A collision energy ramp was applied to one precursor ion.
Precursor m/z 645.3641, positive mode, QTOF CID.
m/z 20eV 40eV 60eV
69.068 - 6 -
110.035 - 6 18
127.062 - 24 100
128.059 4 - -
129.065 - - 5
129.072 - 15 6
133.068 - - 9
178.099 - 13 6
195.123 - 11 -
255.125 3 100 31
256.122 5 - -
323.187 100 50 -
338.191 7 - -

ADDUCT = [2M+H]+
FORMULA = C19H22N4O
SMILES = CC(C1CC1)n1cc(NC(=O)N2C3CCC2c2ccccc23)cn1
